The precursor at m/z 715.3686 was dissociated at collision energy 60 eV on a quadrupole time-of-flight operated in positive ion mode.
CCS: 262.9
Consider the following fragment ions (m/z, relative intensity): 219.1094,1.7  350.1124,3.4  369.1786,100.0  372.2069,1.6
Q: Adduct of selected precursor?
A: [2M+Na]+
Q: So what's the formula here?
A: C19H26N2O4
Q: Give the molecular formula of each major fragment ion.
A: 369.1786 C19H26N2NaO4+
